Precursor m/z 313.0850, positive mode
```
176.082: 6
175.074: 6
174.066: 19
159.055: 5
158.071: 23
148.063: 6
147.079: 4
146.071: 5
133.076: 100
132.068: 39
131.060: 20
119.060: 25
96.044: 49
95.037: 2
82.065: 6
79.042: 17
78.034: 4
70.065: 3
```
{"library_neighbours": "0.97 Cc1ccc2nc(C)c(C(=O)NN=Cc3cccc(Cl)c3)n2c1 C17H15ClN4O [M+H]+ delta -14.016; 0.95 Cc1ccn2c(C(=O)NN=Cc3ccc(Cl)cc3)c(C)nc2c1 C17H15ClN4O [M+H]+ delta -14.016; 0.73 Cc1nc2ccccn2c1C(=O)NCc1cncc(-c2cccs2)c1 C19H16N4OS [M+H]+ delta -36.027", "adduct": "[M+H]+", "neutral_mass": "312.0778", "candidate_formulas": "C16H13ClN4O (-0.2 ppm), C7H14F5N4O2P (+0.9 ppm), C11H13ClF4N4 (+4.0 ppm), C9H10ClFN10 (+4.7 ppm); 33 CHNOPSFCl formulas within 5 ppm", "formula": "C16H13ClN4O", "fragments": "158.071 C9H8N3+; 133.076 C8H9N2+; 132.068 C8H8N2+; 131.060 C8H7N2+; 119.060 C7H7N2+", "smiles": "Cc1nc2ccccn2c1C(=O)NN=Cc1ccccc1Cl", "instrument": "Orbitrap ID-X", "collision_energy": "NCE 60%"}
